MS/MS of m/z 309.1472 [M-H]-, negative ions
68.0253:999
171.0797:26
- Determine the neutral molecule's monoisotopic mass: 310.1542
- Candidate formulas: C18H21F3O (+0.1 ppm), C14H27ClO5 (-0.7 ppm), C16H18N6O (+0.9 ppm), C21H20F2 (+3.8 ppm), C13H24F2N2O2S (+5.9 ppm); 30 CHNOPSFCl formulas within 10 ppm
- Determine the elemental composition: C16H18N6O
- Compound: N-[1-methyl-3-(2-methylphenyl)-1H-pyrazol-5-yl]-3-(1H-1,2,4-triazol-1-yl)propanamide
- Translate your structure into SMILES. Cc1ccccc1-c1cc(NC(=O)CCn2cncn2)n(C)n1
- Instrument: Bruker timsTOF Pro 2
- Which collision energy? 60 eV
- Collision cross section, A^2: 253.9
